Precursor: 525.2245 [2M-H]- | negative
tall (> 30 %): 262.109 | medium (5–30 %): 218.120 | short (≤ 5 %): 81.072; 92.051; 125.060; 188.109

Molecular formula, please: C14H17NO4. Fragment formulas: 262.109 C14H16NO4-; 218.120 C13H16NO2-; 188.109 C12H14NO-; 92.051 C6H6N-. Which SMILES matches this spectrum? O=C(CCC1CCOC1)Nc1cccc(C(=O)O)c1. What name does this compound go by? 3-[3-(oxolan-3-yl)propanamido]benzoic acid. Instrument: Bruker timsTOF Pro 2. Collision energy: stepped 20/40/60 eV. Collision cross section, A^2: 233.4.
